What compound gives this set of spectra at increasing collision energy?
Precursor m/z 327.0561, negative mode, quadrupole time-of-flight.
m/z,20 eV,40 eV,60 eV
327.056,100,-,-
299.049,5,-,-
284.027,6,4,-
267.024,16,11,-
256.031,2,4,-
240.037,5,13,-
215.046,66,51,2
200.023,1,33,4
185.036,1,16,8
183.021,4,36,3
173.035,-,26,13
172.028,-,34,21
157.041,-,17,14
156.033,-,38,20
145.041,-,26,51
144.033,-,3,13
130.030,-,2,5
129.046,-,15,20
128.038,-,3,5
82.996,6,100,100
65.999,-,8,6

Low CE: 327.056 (C15H11N4O3S-) most intense. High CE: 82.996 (C4H3S-) most intense.
1. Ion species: [M-H]-
2. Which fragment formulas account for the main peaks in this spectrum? 185.036 C10H5N2O2-; 183.021 C10H3N2O2-; 173.035 C9H5N2O2-; 172.028 C9H4N2O2-; 157.041 C9H5N2O-; 156.033 C9H4N2O-; 129.046 C8H5N2-; 82.996 C4H3S-
3. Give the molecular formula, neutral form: C15H12N4O3S
4. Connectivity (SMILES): COC(=O)c1cn(-c2cccc(NC(=O)c3cccs3)c2)nn1
